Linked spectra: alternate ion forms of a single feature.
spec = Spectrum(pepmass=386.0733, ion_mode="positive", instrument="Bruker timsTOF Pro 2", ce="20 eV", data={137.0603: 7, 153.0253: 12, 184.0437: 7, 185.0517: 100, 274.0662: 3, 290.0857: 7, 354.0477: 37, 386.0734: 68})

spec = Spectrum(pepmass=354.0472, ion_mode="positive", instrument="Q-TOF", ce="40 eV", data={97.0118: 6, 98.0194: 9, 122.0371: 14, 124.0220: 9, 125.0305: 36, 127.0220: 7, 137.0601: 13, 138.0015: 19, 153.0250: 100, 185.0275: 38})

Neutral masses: 385.0660 from 386.0733 as [M+H]+; 385.0661 from 354.0472 as [M+H-CH3OH]+.
Predicted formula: C16H19NO6S2
Major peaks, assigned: from the [M+H-CH3OH]+ precursor, 185.0275 C8H9O3S+; 153.0250 C7H7NOS+; 138.0015 C6H4NOS+; 125.0305 C6H7NS+; 122.0371 C7H6O2+
Resolved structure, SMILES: COC(=O)c1c(NS(=O)(=O)c2cc(OC)cc(OC)c2)sc(C)c1C
What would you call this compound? methyl 2-(3,5-dimethoxybenzenesulfonamido)-4,5-dimethylthiophene-3-carboxylate
